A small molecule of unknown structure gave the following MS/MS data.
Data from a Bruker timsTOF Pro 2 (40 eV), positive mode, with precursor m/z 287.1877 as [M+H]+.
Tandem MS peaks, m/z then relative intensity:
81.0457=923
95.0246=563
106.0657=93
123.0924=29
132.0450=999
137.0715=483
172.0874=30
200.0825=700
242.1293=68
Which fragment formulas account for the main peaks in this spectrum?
242.1293 C14H16N3O+, 200.0825 C11H10N3O+, 172.0874 C10H10N3+, 137.0715 C7H9N2O+, 132.0450 C8H6NO+, 106.0657 C7H8N+, 95.0246 C4H3N2O+
Elemental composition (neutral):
C16H22N4O
double_bond_equivalents:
8
Which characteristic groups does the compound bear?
amide; tertiary amine; benzene ring; pyrazole
Proposed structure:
CC(C)n1ccc(C(=O)Nc2ccccc2CN(C)C)n1
